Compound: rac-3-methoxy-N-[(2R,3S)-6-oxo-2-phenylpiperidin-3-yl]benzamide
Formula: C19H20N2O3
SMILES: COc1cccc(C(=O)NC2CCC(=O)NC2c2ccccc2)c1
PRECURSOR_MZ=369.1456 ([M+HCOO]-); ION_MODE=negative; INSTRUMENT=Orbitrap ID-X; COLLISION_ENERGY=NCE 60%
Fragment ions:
strong (>30%): 41.9981 [CNO-] 44.9977
medium (5-30%): 150.0554 [C8H8NO2-] 157.0526 [C10H7NO-] 163.0758 [C10H11O2-] 172.0762 [C11H10NO-] 174.0554 [C10H8NO2-] 190.0867 [C11H12NO2-]
weak (<5%): 52.0188 [C3H2N-] 54.0344 [C3H4N-] 82.0293 [C4H4NO-] 92.0263 [C6H4O-] 93.0341 [C6H5O-] 102.0344 [C7H4N-] 175.0632 [C10H9NO2-]
